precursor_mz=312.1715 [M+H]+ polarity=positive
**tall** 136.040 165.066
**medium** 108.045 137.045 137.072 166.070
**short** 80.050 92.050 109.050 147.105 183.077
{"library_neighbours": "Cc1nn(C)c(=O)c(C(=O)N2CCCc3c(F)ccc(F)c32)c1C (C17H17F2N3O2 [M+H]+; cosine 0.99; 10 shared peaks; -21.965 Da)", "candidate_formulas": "C18H21N3O2 (+2.7 ppm), C10H25N5O4S (+4.8 ppm), C13H22ClN7 (+5.5 ppm); 25 CHNOPSFCl formulas within 10 ppm", "formula": "C18H21N3O2", "groups": "amide, benzene ring", "smiles": "Cc1nn(C)c(=O)c(C(=O)N2CC(C)Cc3ccccc32)c1C", "instrument": "Bruker timsTOF Pro 2", "collision_energy": "40 eV", "ccs": "165.8"}
